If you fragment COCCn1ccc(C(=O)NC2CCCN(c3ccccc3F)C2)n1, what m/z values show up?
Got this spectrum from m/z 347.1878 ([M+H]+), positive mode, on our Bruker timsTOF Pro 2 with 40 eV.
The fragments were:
122.0410:89[C7H5FN+] 124.0568:53[C7H7FN+] 136.0565:40[C8H7FN+] 150.0722:128[C9H9FN+] 153.0669:87[C7H9N2O2+] 176.0879:38[C11H11FN+] 178.1036:999[C11H13FN+] 236.1399:29[C12H18N3O2+]
